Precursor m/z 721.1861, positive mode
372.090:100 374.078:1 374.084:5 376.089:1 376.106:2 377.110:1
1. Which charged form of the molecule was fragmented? [2M+Na]+
2. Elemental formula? C18H15N5OS
3. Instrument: Bruker timsTOF Pro 2
4. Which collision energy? 20 eV
5. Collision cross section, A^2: 261.0
